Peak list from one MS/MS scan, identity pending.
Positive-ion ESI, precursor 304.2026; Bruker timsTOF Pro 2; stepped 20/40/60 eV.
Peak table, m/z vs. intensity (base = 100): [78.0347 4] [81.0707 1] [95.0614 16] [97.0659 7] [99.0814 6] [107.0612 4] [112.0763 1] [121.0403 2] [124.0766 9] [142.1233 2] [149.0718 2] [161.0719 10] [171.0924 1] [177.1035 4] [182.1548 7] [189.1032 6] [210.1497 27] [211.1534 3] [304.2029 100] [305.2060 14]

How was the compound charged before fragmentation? [M+H]+. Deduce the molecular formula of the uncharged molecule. C17H25N3O2. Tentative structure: C1CC(CN2CCCC(C(=O)Nc3ccccn3)C2)CCO1.
